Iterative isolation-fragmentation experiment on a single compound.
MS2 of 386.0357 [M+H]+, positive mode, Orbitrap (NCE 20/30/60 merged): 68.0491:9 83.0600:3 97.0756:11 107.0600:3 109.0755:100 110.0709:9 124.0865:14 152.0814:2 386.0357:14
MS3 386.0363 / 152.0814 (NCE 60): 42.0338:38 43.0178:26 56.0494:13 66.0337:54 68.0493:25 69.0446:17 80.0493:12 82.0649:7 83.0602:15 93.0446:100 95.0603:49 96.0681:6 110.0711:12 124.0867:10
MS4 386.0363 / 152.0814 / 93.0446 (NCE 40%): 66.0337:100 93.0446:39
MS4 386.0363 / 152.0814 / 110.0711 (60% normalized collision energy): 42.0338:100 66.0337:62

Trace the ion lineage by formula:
C14H17IN3O2+, minus C7H7IO gives C7H10N3O+, minus C2H5NO gives C5H5N2+
C14H17IN3O2+, minus C7H7IO gives C7H10N3O+, minus C2H2O gives C5H8N3+
{"formula": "C14H16IN3O2", "smiles": "Cc1nn(C)cc1CNC(=O)COc1ccc(I)cc1"}
